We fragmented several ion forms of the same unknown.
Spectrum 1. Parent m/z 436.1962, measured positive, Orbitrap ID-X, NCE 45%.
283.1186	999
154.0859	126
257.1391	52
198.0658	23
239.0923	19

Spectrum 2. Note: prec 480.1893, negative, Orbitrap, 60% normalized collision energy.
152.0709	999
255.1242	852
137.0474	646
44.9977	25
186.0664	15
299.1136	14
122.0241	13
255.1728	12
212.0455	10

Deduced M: 435.1889 from 436.1962 as [M+H]+, 435.1911 from 480.1893 as [M+HCOO]-.
Predicted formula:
C23H25N5O4
Can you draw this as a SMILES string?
COc1cc(NC(=O)Nc2cccc(-c3ccc(N4CCOCC4)nn3)c2)cc(OC)c1
Putative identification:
3-(3,5-DIMETHOXYPHENYL)-1-{3-[6-(MORPHOLIN-4-YL)PYRIDAZIN-3-YL]PHENYL}UREA
